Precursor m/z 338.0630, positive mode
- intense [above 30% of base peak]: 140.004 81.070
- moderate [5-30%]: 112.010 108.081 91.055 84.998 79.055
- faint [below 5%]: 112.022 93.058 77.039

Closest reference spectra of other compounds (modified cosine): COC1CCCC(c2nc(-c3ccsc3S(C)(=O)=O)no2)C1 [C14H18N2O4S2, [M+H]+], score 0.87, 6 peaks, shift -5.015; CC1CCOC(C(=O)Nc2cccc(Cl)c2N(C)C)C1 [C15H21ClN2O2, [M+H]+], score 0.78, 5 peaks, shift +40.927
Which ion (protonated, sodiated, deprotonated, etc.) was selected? [M+H]+
Mass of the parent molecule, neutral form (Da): 337.0555
Which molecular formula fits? C14H15N3O3S2
What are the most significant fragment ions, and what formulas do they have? 108.081 C7H10N+; 91.055 C7H7+; 81.070 C6H9+; 79.055 C6H7+; 77.039 C6H5+
Enter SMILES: s1ccc(-c2noc(C3(C#N)CCCCC3)n2)c1S(C)(=O)=O
Compound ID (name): 1-[3-(2-methanesulfonylthiophen-3-yl)-1,2,4-oxadiazol-5-yl]cyclohexane-1-carbonitrile
Instrument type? Bruker timsTOF Pro 2
Which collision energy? 40 eV
CCS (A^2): 173.7
